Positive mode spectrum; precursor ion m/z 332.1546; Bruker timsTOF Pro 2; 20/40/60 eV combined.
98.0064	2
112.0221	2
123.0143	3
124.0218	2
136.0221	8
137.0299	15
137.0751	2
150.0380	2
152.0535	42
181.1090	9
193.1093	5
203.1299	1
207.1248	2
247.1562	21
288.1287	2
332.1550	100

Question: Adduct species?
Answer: [M+H]+
Question: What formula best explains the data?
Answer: C16H21N5OS
Question: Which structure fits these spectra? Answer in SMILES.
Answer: c1nc(N2CCOCC2)cc(N2CCCC(c3nccs3)C2)n1
